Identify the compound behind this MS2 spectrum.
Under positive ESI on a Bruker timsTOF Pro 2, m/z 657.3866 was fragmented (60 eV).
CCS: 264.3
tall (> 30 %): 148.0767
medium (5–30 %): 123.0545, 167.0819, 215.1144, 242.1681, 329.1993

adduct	[2M+H]+
precursor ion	C36H49N8O4+
formula	C18H24N4O2
smiles	C(=O)(c1ccc(N(C)C)cc1)N1CCOC(c2cnn(CC)c2)C1
